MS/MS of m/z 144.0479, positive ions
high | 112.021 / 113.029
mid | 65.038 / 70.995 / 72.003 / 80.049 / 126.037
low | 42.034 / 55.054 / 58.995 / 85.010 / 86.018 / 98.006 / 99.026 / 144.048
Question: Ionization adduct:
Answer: [M+H-2H2O]+
Question: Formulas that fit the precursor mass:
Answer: C4H7F2N5O (-0.6 ppm), C6H13NO3S (+0.8 ppm), C6H11ClFN3 (-4.5 ppm)
Question: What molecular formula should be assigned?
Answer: C6H13NO3S
Question: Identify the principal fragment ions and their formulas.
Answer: 126.037 C6H8NS+, 113.029 C5H7NS+, 112.021 C5H6NS+, 72.003 C3H4S+, 70.995 C3H3S+
Question: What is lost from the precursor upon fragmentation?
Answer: H2O (water) to 126.037
Question: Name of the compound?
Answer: Fudosteine
Question: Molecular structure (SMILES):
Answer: NC(CSCCCO)C(=O)O
Question: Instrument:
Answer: Orbitrap ID-X
Question: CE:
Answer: 60% (normalized)
